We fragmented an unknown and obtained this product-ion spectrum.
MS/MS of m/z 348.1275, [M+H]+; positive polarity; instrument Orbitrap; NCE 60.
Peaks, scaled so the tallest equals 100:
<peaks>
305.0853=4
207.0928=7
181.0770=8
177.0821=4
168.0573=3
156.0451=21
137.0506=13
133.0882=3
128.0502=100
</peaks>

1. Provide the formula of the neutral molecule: C18H19ClFN3O
2. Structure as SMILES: C1CN(C(=O)c2cc(C)c(F)cn2)CCN1c1cc(Cl)ccc1C
